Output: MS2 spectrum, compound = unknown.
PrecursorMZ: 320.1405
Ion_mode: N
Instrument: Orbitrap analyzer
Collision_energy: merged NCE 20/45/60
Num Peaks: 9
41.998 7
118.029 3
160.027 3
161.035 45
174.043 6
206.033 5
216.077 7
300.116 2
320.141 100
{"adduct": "[M-H]-", "formula": "C19H19N3O2", "smiles": "O=c1[nH]c2ccccc2c(=O)n1CCN1CCc2ccccc2C1"}
